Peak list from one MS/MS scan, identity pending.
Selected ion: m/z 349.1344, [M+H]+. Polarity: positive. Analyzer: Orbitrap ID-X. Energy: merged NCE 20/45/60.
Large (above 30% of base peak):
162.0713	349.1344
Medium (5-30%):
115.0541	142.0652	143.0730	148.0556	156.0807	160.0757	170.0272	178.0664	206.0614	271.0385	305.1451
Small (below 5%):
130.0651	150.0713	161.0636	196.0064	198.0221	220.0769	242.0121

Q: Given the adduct [M+H]+, what is the neutral mass? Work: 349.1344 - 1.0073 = 348.1271 Da.
Mass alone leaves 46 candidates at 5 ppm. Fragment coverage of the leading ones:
C11H15F3N8O2 +0.3 ppm, 93%
C21H17FN2O2 -0.8 ppm, 93%
C12H19F2N6O2P -1.1 ppm, 93%
C8H16F4N8O3 -2.9 ppm, 90%
C18H18F2N2O3 -4.1 ppm, 93%
Although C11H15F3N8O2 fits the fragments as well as C21H17FN2O2 does, the formula is C21H17FN2O2 (-0.8 ppm, RDBE 14).
Annotated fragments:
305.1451 C20H18FN2+, loss of carbon dioxide (CO2)
206.0614 C11H9FNO2+, loss of C10H9N
178.0664 C10H9FNO+, loss of C11H9NO
162.0713 C10H9FN+, loss of C11H9NO2
160.0757 C10H10NO+, loss of C11H8FNO
148.0556 C9H7FN+, loss of C12H11NO2
142.0652 C10H8N+, loss of C11H10FNO2
Each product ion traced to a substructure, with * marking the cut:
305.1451 *Cn1c(C)c(Cc2ccc3ccccc3n2)c2cc(F)ccc21
206.0614 *c1c(C)n(CC(=O)O)c2ccc(F)cc12
148.0556 *c1c(C)n(*)c2ccc(F)cc12
142.0652 *Cc1ccc2ccccc2n1
ID: c1(F)ccc2c(c1)c(Cc1ccc3ccccc3n1)c(C)n2CC(=O)O  FORMULA: C21H17FN2O2
Isomeric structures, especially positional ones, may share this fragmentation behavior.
